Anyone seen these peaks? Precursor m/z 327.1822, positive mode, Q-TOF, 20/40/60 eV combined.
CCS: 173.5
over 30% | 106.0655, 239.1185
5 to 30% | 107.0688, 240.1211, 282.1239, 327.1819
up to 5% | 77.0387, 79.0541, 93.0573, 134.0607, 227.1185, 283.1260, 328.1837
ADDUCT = [M+H]+
NEUTRAL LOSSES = C2H7N (dimethylamine or ethylamine) to 282.1239
FORMULA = C18H22N4O2
GROUPS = amide; urea; benzene ring; pyridine
SMILES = CCNC(=O)NCc1ccc(NC(=O)CCc2cccnc2)cc1
